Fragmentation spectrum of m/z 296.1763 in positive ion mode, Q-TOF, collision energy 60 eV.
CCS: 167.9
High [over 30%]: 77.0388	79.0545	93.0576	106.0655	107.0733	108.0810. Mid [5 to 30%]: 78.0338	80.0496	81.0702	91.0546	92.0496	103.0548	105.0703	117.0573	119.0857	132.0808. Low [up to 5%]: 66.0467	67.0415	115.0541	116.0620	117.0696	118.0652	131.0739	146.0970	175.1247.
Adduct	[M+H]+
Formula	C18H21N3O
Name	3-(2-methylphenyl)-4-[(5-methylpyridin-3-yl)methyl]piperazin-2-one
Smiles	Cc1cncc(CN2CCNC(=O)C2c2ccccc2C)c1
